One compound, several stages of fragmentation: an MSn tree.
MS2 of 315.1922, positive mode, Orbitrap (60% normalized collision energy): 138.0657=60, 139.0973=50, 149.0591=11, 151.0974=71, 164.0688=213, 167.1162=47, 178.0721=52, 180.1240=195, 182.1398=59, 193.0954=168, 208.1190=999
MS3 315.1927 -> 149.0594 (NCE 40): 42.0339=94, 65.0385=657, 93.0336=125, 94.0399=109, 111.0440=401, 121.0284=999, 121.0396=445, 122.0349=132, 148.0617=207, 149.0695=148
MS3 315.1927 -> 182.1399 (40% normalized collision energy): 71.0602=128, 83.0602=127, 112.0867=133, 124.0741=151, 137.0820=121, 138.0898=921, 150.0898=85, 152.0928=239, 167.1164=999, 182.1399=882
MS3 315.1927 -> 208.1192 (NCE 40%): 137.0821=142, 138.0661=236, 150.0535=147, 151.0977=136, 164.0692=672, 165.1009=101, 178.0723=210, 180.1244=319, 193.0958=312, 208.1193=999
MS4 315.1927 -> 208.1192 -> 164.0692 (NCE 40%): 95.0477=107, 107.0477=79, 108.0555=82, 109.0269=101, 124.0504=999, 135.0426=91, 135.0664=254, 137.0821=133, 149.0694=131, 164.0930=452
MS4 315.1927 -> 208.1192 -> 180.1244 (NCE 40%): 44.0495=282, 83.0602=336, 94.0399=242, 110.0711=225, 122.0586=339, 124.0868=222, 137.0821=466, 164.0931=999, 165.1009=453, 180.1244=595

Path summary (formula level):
C16H23N6O+ -(C9H16N3)-> C7H7N3O+
C16H23N6O+ -(C8H7NO)-> C8H16N5+
C16H23N6O+ -(C7H9N)-> C9H14N5O+ -(C2H6N)-> C7H8N4O+
C16H23N6O+ -(C7H9N)-> C9H14N5O+ -(CO)-> C8H14N5+
1. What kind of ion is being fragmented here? [M+H]+
2. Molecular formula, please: C16H22N6O
3. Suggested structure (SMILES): Cc1ccccc1NC(=O)Nc1cnc(N(C)C)nc1N(C)C
